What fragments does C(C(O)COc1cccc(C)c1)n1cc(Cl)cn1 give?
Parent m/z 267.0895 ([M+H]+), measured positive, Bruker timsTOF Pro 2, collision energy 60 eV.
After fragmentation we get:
m/z: 75.995,77.039,79.030,87.995,91.055,103.007,103.055,104.063,105.069,106.053,107.050,114.011,115.007,115.056,117.071,128.063,129.023,131.050,141.022,159.033
Int.: 0.17,0.19,0.08,0.21,0.91,0.78,0.13,0.08,0.05,0.05,0.05,0.05,1.00,0.11,0.06,0.05,0.06,0.12,0.12,0.12
annotation: -,C6H5+,C4H3N2+,-,C7H7+,C3H4ClN2+,C8H7+,C8H8+,C8H9+,C6H6N2+,C7H7O+,C5H5ClN+,C4H4ClN2+,C9H7+,C9H9+,C10H8+,C5H6ClN2+,C9H7O+,C6H6ClN2+,C6H8ClN2O+
Collision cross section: 161.7
